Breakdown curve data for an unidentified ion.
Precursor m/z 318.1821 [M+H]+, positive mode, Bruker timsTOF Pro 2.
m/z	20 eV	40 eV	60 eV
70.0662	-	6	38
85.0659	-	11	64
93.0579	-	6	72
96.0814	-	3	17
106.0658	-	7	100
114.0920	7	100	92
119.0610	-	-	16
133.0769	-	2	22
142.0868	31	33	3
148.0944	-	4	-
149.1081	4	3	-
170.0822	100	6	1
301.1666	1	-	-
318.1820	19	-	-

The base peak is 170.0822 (C8H12NO3+) when the collision energy is low and 106.0658 (C7H8N+) when it is high.
- What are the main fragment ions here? 170.0822 C8H12NO3+; 142.0868 C7H12NO2+; 133.0769 C8H9N2+; 119.0610 C7H7N2+; 114.0920 C6H12NO+; 106.0658 C7H8N+; 96.0814 C6H10N+; 93.0579 C6H7N+
- Molecular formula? C17H23N3O3
- What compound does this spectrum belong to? N-cyclopropyl-2-(3-hydroxy-2-oxoazepan-1-yl)-N-[(pyridin-4-yl)methyl]acetamide
- Resolved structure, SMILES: O=C1C(O)CCCCN1CC(=O)N(Cc1ccncc1)C1CC1
